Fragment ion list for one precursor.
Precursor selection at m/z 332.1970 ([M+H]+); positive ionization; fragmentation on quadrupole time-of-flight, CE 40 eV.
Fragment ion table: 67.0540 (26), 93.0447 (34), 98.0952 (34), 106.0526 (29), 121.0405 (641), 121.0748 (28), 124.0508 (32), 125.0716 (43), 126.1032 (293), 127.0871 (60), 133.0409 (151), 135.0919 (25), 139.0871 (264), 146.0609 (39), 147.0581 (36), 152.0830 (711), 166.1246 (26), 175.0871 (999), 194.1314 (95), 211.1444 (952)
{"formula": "C18H25N3O3", "groups": "amide, alcohol, aniline nitrogen, pyridine", "smiles": "c1cc(NCC2CC2)ncc1C(=O)NC1CC(O)C12CCOCC2"}
